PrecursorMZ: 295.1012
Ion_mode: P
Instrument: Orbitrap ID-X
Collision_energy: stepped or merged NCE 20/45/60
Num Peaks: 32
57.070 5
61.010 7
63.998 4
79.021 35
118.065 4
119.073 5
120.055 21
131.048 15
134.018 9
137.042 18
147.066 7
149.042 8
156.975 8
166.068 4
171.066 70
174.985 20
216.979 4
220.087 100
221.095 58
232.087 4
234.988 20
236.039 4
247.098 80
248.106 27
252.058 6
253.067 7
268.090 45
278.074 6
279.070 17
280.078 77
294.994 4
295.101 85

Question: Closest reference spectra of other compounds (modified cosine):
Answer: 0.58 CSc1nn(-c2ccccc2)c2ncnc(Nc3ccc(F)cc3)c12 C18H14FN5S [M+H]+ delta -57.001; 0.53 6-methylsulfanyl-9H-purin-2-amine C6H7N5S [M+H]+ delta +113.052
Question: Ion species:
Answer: [M+H-H2O]+
Question: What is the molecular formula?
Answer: C16H16N4OS
Question: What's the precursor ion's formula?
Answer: C16H15N4S+
Question: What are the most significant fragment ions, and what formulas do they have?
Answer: 280.078 C15H12N4S+; 279.070 C15H11N4S+; 248.106 C15H12N4+; 247.098 C15H11N4+; 171.066 C9H7N4+; 137.042 C8H9S+; 134.018 C8H6S+; 131.048 C7H5N3+
Question: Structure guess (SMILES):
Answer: CSc1ccc(C(O)CNc2ncnc3ncccc23)cc1
